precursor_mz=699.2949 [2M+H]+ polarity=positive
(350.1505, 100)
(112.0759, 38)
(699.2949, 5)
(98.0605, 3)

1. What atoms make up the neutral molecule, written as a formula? C20H19N3O3
2. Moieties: lactam; benzene ring
3. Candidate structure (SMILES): CC1(c2nc(-c3cccc(Oc4ccccc4)c3)no2)CCC(=O)NC1
4. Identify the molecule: 5-methyl-5-[3-(3-phenoxyphenyl)-1,2,4-oxadiazol-5-yl]piperidin-2-one
5. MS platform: Bruker timsTOF Pro 2
6. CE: 20/40/60 eV combined
7. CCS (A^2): 250.0
